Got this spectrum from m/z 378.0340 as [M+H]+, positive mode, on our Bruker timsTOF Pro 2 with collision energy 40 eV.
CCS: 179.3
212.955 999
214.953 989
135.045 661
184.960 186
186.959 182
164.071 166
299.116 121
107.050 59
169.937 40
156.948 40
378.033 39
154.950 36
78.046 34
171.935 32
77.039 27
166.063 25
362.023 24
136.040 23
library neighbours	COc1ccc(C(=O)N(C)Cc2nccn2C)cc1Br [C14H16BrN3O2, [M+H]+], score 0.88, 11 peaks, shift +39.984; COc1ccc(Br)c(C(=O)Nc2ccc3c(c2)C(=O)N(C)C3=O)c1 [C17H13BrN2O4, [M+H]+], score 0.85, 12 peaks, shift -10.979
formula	C17H16BrNO4
fragments	212.955 C8H6BrO2+; 184.960 C7H6BrO+; 135.045 C8H7O2+
smiles	COc1ccc(Br)c(C(=O)Nc2ccc3c(c2)OCCCO3)c1
